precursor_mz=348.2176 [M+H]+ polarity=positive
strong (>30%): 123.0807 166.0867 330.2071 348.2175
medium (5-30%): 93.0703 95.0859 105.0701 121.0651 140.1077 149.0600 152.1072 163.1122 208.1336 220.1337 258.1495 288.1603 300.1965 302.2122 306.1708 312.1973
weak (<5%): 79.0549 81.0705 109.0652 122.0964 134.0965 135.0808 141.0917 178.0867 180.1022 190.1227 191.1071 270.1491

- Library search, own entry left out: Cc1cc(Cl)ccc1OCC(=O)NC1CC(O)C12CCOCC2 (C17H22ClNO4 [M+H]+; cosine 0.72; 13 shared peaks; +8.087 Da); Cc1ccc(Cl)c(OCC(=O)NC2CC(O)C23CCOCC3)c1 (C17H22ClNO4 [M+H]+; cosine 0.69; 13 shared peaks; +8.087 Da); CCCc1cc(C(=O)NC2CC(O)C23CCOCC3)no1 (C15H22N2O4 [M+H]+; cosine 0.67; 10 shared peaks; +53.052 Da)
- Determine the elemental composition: C20H29NO4
- Fragmentation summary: 330.2071 C20H28NO3+; 166.0867 C9H12NO2+; 123.0807 C8H11O+
- What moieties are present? amide; alcohol; benzene ring
- In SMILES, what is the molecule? Cc1ccc(C(C)C)c(OCC(=O)NC2CC(O)C23CCOCC3)c1
- Compound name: N-[(1R,3R)-3-hydroxy-7-oxaspiro[3.5]nonan-1-yl]-2-[5-methyl-2-(propan-2-yl)phenoxy]acetamide
- Which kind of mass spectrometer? Bruker timsTOF Pro 2
- CE: 20 eV
- Collision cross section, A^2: 186.3
